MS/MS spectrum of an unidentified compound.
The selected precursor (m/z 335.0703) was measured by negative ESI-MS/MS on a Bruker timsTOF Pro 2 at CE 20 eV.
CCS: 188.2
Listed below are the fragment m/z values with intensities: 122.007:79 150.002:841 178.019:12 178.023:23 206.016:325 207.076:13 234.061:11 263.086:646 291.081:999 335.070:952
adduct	[M-H]-
formula	C15H16N2O5S
smiles	O=C(O)CN(C(=O)c1ncoc1-c1cccs1)C1CCOCC1
